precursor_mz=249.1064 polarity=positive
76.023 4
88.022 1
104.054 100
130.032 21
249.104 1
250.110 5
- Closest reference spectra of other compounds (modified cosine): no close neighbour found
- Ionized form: [M+H-CH3OH]+
- Exact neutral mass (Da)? 280.1245
- Possible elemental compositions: C11H21FN2O3S (-1.3 ppm), C14H20N2O2S (+2.8 ppm), C11H18F2N2O4 (+6.7 ppm); 23 CHNOPSFCl formulas within 10 ppm
- Deduce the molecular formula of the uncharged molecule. C14H20N2O2S
- Which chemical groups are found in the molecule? methoxy, urea, thioether, benzene ring
- Structure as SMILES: COCc1ccc(CNC(=O)N2CCSCC2)cc1
- MS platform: Bruker timsTOF Pro 2
- Collision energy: 20 eV
- Collision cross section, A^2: 157.1
